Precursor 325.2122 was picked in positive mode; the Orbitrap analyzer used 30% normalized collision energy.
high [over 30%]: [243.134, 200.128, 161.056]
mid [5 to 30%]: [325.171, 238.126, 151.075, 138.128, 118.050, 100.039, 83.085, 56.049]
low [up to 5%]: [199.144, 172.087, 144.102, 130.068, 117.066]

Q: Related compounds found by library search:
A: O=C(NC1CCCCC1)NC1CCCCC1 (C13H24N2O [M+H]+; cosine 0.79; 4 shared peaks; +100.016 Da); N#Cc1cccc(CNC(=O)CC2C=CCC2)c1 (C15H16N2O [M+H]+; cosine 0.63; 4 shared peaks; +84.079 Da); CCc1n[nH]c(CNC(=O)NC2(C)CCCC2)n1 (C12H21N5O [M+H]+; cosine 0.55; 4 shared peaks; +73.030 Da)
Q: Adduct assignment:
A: [M+H]+
Q: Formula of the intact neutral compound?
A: C17H28N2O4
Q: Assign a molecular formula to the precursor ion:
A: C17H29N2O4+
Q: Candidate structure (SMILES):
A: O=C(NC1CCCCC1)OCC1CN(C2CCCCC2)C(=O)O1
